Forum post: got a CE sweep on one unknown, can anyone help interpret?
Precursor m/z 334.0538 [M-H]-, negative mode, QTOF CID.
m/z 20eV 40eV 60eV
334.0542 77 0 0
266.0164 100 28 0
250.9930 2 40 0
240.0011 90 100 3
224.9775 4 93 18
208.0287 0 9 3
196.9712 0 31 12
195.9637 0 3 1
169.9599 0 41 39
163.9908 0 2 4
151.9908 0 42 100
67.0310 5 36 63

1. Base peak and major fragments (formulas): 266.0164 C11H9ClN3OS-; 250.9930 C10H6ClN3OS-; 240.0011 C9H7ClN3OS-; 224.9775 C8H4ClN3OS-; 67.0310 C3H3N2-
2. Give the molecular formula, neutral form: C14H14ClN5OS
3. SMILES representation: COc1ccc(Cl)cc1-c1nnc(SCCn2cccn2)[nH]1
4. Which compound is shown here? 3-(5-chloro-2-methoxyphenyl)-5-{[2-(1H-pyrazol-1-yl)ethyl]sulfanyl}-4H-1,2,4-triazole
